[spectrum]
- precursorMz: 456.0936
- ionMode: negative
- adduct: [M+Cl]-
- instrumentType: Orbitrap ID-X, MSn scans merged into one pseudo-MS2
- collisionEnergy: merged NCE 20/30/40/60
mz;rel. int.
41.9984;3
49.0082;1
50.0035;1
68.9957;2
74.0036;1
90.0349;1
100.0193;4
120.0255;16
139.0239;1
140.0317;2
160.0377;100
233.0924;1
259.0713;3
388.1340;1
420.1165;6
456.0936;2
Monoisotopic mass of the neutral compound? 421.1249
Molecular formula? C20H18F3N3O4
Structurally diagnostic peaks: 41.9984 = cyanate
Groups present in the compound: lactam; urea; benzene ring; trifluoromethyl
Report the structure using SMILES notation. O=C(NCC1CC(=O)N(c2ccc3c(c2)OCO3)C1)Nc1cccc(C(F)(F)F)c1
